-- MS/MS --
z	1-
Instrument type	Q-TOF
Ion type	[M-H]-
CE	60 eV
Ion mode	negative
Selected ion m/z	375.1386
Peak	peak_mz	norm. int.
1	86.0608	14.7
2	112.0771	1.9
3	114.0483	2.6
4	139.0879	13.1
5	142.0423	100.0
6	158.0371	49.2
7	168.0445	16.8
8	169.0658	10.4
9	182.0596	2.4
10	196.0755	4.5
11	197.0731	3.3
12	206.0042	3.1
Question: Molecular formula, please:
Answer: C19H24N2O4S
Question: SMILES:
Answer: CCOc1ccc(S(=O)(=O)NC2CCN(C(=O)CC)C2)c2ccccc12
